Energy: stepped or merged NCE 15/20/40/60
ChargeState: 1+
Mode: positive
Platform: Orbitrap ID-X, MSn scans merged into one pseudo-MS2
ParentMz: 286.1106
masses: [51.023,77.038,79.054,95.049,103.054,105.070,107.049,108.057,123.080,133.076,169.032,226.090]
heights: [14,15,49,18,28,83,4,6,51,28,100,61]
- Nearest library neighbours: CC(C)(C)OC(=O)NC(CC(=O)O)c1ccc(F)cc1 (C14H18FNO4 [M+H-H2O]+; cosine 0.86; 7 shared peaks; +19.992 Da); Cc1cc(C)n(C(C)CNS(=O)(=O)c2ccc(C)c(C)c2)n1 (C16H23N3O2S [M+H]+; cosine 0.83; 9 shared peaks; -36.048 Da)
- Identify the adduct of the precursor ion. [M+H]+
- Formulas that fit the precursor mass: C13H19NO4S (-0.5 ppm), C13H17ClFN3O (-3.8 ppm), C10H20FNO5S (-4.6 ppm); 13 CHNOPSFCl formulas within 5 ppm
- Elemental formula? C13H19NO4S
- Peak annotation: 226.090 C11H16NO2S+, 169.032 C8H9O2S+, 105.070 C8H9+, 103.054 C8H7+, 77.038 C6H5+
- Diagnostic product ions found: 77.038 = phenyl
- Calc. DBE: 5
- Putative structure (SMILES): CCN(CCC(=O)O)S(=O)(=O)c1ccc(C)c(C)c1
